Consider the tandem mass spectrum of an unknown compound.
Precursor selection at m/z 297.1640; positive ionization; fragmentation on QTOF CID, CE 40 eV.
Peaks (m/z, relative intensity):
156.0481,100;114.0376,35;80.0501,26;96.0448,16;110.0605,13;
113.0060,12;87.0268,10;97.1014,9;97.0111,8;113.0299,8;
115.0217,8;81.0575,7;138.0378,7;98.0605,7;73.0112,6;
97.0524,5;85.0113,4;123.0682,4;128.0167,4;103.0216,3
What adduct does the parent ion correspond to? [M+H]+. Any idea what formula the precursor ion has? C15H25N2O2S+. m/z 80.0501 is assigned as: C5H6N+. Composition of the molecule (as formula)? C15H24N2O2S. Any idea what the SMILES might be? Cc1cc(CSC(C)C(=O)NCC2CCCCC2)no1.
